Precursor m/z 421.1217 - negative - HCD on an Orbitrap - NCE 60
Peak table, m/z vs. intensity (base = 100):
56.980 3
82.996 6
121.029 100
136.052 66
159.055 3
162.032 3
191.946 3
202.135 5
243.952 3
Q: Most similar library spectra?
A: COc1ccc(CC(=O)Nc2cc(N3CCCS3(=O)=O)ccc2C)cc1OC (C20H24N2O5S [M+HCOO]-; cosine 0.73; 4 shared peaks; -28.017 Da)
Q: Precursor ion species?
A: [M-H]-
Q: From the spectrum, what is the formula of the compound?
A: C23H22N2O4S
Q: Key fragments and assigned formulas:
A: 136.052 C8H8O2-; 121.029 C7H5O2-; 82.996 C4H3S-
Q: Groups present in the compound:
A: amide, methoxy, benzene ring, thiophene
Q: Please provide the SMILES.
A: c1(NC(=O)Cc2ccc(OC)c(OC)c2)ccc2c(c1)N(C(=O)c1cccs1)CC2
